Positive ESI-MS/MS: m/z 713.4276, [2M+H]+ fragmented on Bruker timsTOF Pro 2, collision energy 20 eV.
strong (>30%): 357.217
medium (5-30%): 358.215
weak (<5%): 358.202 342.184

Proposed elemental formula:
C21H28N2O3
Exercise: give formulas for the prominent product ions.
357.217 C21H29N2O3+
